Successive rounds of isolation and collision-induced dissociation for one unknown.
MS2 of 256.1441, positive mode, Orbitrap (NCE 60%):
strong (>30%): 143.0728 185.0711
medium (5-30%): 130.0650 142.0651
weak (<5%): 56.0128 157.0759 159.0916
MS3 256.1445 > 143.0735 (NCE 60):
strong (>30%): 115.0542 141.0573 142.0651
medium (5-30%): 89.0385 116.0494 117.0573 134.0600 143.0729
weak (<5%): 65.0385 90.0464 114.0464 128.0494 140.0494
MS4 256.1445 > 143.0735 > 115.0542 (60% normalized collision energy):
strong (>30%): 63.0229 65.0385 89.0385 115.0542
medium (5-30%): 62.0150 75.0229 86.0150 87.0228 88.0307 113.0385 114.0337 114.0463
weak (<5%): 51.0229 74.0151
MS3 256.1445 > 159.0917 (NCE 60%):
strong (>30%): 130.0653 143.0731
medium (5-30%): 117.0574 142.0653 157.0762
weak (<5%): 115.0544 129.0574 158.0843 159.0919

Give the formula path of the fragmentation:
C15H18N3O+ -(C5H9N2O)-> C10H9N+ -(CH2N)-> C9H7+
C15H18N3O+ -(C5H7NO)-> C10H11N2+
1. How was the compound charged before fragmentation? [M+H]+
2. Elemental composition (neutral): C15H17N3O
3. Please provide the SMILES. O=C(NCc1ccc2ncccc2c1)NCC1CC1
